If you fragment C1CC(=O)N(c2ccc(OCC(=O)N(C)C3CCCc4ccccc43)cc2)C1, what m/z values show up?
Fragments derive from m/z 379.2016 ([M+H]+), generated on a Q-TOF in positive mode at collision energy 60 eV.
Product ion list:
mz_values: [91.055, 103.055, 105.070, 115.055, 116.062, 122.061, 129.070, 131.086, 148.076, 160.077, 162.092, 176.071, 177.079, 178.086, 190.087]
intensity_values: [0.51, 0.02, 0.04, 0.06, 0.14, 0.64, 0.12, 1.00, 0.02, 0.11, 0.08, 0.09, 0.10, 0.04, 0.07]
label: ["C7H7+", "C8H7+", "C8H9+", "C9H7+", "C9H8+", "C7H8NO+", "C10H9+", "C10H11+", "C9H10NO+", "C10H10NO+", "C10H12NO+", "C10H10NO2+", "C10H11NO2+", "C10H12NO2+", "C11H12NO2+"]
CCS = 201.9
